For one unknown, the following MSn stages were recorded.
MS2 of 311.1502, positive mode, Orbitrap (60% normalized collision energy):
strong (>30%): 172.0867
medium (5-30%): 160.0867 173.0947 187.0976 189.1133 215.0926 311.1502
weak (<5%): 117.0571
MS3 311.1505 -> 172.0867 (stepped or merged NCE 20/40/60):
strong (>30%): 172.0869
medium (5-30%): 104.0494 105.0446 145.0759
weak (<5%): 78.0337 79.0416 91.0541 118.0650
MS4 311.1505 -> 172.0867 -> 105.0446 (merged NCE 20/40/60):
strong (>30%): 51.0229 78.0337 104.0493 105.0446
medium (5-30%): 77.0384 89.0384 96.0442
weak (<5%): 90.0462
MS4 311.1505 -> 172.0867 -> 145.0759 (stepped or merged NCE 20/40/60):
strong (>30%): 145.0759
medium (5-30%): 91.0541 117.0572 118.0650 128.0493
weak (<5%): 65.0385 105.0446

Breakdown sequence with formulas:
C17H19N4O2+ -(C7H9NO2)-> C10H10N3+ -(CHN)-> C9H9N2+
Adduct:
[M+H]+
Neutral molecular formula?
C17H18N4O2
Elucidated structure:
Cc1cc(C(=O)NCc2cc(-c3ccncc3)nn2C)c(C)o1
